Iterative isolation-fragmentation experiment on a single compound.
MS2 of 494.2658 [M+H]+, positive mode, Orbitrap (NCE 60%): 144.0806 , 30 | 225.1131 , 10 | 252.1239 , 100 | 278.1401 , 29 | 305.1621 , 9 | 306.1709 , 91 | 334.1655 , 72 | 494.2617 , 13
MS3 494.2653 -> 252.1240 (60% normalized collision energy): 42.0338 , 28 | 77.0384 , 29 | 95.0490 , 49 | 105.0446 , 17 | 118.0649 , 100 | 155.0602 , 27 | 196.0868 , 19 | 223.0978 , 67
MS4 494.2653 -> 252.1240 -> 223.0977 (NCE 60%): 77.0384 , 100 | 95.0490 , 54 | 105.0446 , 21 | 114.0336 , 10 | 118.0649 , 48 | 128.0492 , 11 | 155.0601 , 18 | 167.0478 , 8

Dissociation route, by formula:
C29H32N7O+ -(C15H18N2O)-> C14H14N5+ -(CH3N)-> C13H11N4+
Neutral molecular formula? C29H31N7O. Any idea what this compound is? 1-{3,4-DIMETHYL-2-PHENYL-2H-PYRAZOLO[3,4-D]PYRIDAZIN-7-YL}-N-[2-(1H-INDOL-3-YL)ETHYL]PIPERIDINE-4-CARBOXAMIDE. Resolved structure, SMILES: Cc1nnc(N2CCC(C(=O)NCCc3c[nH]c4ccccc34)CC2)c2nn(-c3ccccc3)c(C)c12.
